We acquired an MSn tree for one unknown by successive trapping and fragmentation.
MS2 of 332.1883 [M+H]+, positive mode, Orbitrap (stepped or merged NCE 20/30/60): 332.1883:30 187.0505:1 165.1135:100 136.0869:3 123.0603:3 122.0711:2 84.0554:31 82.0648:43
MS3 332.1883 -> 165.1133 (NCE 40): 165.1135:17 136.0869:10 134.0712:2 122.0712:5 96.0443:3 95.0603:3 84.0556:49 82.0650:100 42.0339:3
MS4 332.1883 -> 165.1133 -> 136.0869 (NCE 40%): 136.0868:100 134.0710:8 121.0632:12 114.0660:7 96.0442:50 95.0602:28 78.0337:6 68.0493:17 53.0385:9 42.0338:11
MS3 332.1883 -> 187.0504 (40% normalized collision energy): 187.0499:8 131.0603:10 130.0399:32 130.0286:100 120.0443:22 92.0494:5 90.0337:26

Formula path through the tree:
C17H23FN5O+ -(C9H10FNO)-> C8H13N4+ -(CH3N)-> C7H10N3+
formula: C17H22FN5O
smiles: Cc1nc(C2CCN(CC(=O)NCc3ccc(C)c(F)c3)C2)n[nH]1
